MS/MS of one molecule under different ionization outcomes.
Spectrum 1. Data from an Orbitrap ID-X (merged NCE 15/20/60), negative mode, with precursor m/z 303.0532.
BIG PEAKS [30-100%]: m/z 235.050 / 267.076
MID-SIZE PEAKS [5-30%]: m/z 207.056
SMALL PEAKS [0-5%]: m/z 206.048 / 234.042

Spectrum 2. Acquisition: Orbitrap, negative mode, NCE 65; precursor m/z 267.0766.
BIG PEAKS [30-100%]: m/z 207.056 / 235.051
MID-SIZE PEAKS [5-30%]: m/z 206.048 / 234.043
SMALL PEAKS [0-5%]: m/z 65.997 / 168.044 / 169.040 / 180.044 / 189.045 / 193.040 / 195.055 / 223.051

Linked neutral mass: 268.0838 from 303.0532 as [M+Cl]-, 268.0839 from 267.0766 as [M-H]-
formula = C15H12N2O3
fragments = from the [M+Cl]- precursor, 267.076 C15H11N2O3-; 235.050 C14H7N2O2-; 234.042 C14H6N2O2-; 207.056 C13H7N2O-
class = Isoquinolones and derivatives
smiles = c1cccc2c(=O)[nH]c(C(=O)OC)c(-c3ccc[nH]3)c12
